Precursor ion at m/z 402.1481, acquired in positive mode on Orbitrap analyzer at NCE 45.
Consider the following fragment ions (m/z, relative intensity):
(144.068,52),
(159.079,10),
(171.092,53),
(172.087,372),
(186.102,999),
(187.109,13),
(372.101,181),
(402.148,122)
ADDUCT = [M+H]+
NEUTRAL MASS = 401.1409
FORMULA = C20H23N3O4S
RDBE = 11
SMILES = COc1cc(S(=O)(=O)NC(C)c2ccc(-n3ccnc3)cc2)c(OC)cc1C
